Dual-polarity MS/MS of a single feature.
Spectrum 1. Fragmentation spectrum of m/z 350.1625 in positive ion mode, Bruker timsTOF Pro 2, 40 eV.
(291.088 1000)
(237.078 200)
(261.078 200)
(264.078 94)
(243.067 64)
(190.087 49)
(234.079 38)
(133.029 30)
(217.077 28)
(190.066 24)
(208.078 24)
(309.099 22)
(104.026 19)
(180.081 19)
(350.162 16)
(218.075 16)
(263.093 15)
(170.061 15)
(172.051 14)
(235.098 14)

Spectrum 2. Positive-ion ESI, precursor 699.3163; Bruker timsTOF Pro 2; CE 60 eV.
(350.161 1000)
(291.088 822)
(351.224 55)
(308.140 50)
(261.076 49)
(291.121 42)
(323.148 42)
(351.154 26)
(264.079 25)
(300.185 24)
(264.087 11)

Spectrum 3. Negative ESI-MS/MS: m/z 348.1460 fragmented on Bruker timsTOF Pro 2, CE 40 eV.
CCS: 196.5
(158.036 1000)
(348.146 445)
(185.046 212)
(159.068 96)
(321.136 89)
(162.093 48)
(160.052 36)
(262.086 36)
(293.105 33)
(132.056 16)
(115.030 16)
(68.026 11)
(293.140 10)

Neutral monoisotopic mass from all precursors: 349.1552 from 350.1625 as [M+H]+; 349.1545 from 699.3163 as [2M+H]+; 349.1533 from 348.1460 as [M-H]-.
1. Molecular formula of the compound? C19H19N5O2
2. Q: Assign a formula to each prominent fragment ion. from the [M+H]+ precursor, 291.088 C16H11N4O2+, 261.078 C15H9N4O+, 243.067 C15H7N4+, 190.087 C11H12NO2+
3. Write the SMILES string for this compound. CCN(C)C(=O)c1cccc(C(=O)Nc2cccc(-n3cnnc3)c2)c1
